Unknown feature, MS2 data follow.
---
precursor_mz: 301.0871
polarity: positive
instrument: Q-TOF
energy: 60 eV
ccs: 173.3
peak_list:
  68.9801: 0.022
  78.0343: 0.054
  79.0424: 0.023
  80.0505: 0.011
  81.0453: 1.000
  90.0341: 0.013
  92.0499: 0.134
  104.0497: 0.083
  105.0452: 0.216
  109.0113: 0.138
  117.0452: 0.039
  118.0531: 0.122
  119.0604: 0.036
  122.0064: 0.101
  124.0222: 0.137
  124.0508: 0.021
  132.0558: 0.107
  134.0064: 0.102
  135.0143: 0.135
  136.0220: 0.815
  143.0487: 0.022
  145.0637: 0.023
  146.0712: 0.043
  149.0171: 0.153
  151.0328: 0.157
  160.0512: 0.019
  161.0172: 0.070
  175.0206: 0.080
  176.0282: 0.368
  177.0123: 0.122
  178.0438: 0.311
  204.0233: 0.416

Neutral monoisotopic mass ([M+H]+): 301.0871 - 1.0073 = 300.0798 Da
A 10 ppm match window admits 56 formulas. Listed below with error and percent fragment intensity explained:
C13H12N6OS +1.6 ppm, 99%
C10H13FN6O2S -2.2 ppm, 99%
C11H17N4O2PS -3.9 ppm, 99%
C12H17ClN4OS -4.5 ppm, 91%
Result: C13H12N6OS (+1.6 ppm, RDBE 11). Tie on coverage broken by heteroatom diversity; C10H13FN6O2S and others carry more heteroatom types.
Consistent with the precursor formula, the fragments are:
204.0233 C9H6N3OS+, loss of C4H7N3
178.0438 C8H8N3S+, loss of C5H5N3O
176.0282 C8H6N3S+, loss of C5H7N3O
161.0172 C8H5N2S+, loss of C5H8N4O
81.0453 C4H5N2+, loss of C9H8N4OS
78.0343 C5H4N+, loss of C8H9N5OS
Cleaved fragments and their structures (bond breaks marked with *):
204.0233 *C(=O)Nc1nc(-c2cccnc2)cs1
178.0438 *Nc1nc(-c2cccnc2)cs1
176.0282 *Nc1nc(-c2cccnc2)cs1
161.0172 *c1nc(-c2cccnc2)cs1
Record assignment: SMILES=O=C(NCc1ncc[nH]1)Nc1nc(-c2cccnc2)cs1; formula=C13H12N6OS
